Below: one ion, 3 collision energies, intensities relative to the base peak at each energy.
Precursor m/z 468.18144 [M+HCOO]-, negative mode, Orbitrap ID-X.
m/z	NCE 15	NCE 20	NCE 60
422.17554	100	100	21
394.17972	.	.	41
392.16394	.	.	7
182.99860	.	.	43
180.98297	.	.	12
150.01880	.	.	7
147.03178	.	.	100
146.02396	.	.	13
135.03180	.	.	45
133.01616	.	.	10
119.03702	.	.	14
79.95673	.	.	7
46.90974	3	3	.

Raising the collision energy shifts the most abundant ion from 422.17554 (C20H28N3O5S-) to 147.03178 (C8H5NO2-).
Question: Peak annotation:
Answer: 422.17554 C20H28N3O5S-, 394.17972 C19H28N3O4S-, 147.03178 C8H5NO2-, 135.03180 C7H5NO2-, 133.01616 C7H3NO2-, 119.03702 C7H5NO-
Question: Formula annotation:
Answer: C20H29N3O5S
Question: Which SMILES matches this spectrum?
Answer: CCCN(CCC)C(=O)C1CCN(S(=O)(=O)c2ccc3c(c2)NC(=O)CO3)CC1
